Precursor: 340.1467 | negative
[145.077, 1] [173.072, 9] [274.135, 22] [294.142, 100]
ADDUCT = [M+HCOO]-
FORMULA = C15H19F2N3O
FRAGMENTS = 294.142 C15H18F2N3O-, 274.135 C15H17FN3O-, 173.072 C10H9N2O-
SMILES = NC1c2ccccc2CC1NC(=O)N1CCC(F)(F)CC1
INSTRUMENT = Bruker timsTOF Pro 2
COLLISION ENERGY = 20 eV
CCS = 178.4
